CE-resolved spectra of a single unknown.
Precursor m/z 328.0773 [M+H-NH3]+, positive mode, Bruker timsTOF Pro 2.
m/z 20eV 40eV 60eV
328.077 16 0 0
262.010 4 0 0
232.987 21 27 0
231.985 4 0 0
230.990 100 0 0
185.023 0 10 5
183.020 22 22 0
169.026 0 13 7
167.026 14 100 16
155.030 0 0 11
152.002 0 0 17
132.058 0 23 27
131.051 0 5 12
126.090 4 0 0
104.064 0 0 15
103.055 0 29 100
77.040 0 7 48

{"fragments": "167.026 C9H8ClO+; 152.002 C8H5ClO+; 104.064 C8H8+; 103.055 C8H7+; 77.040 C6H5+", "formula": "C15H21ClN2O3S", "smiles": "CC1Cc2cc(S(=O)(=O)N3CCC(N)CC3C)cc(Cl)c2O1"}
